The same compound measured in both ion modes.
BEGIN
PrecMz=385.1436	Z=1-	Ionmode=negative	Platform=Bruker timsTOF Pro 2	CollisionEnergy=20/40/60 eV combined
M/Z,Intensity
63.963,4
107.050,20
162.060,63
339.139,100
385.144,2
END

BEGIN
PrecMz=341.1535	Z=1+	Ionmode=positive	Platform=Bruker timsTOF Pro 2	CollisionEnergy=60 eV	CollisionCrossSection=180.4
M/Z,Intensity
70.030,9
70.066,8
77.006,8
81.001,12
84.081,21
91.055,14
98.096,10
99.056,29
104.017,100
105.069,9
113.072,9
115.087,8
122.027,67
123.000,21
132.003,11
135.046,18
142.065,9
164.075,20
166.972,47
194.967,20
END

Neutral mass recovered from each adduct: 340.1454 from 385.1436 as [M+HCOO]-; 340.1462 from 341.1535 as [M+H]+.
- Predicted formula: C16H24N2O4S
- Which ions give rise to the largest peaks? from the [M+H]+ precursor, 164.075 C6H14NO2S+; 122.027 C3H8NO2S+; 104.017 C3H6NOS+; 99.056 C4H7N2O+; 84.081 C5H10N+
- Structure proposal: Cc1cccc(OCCNC(=O)N2CCC(C)S(=O)(=O)CC2)c1
- Chemical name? 7-methyl-N-[2-(3-methylphenoxy)ethyl]-1,1-dioxo-1lambda6,4-thiazepane-4-carboxamide
